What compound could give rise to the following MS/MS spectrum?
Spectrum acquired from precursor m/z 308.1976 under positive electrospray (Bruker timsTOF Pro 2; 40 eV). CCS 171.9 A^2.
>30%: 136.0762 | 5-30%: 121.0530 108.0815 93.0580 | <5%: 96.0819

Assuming [M+H]+, subtracting the adduct gives 308.1976 - 1.0073 = 307.1903 Da for the neutral.
The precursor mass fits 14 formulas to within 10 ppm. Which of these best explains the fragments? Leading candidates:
C16H25N3O3 +2.4 ppm, 100%
C14H22FN7 -5.7 ppm, 100%
C10H26N7O2P +5.7 ppm, 16%
The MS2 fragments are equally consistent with C16H25N3O3 and with C14H22FN7; C16H25N3O3 is the formula (+2.4 ppm, RDBE 6).
So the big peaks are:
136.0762 C8H10NO+, loss of C8H16N2O2
121.0530 C7H7NO+, loss of C9H19N2O2
108.0815 C7H10N+, loss of C9H16N2O3
93.0580 C6H7N+, loss of C10H19N2O3
Which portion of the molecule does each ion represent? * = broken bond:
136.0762 *C(=O)c1ccn(C)c1CC
108.0815 *c1ccn(C)c1CC
The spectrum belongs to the C16H25N3O3 compound C1CN(C(=O)c2ccn(C)c2CC)CC(O)(CC(=O)NC)C1.
